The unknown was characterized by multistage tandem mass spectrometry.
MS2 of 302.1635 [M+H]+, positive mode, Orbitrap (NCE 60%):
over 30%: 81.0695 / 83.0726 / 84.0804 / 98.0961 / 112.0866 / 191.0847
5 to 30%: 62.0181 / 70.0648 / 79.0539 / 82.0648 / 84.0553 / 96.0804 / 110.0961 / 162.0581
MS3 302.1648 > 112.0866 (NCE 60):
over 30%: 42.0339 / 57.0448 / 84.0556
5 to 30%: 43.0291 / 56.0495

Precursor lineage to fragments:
C12H24N5O2S+ -(C7H14N2O2S)-> C5H10N3+
Formula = C12H23N5O2S
Smiles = CCn1c(C)nnc1CN1CCCCC1CS(N)(=O)=O
